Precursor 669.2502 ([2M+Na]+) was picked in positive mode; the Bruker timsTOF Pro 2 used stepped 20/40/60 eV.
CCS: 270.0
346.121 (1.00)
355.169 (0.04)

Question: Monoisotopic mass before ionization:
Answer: 323.1304
Question: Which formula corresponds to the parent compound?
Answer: C15H21N3O3S
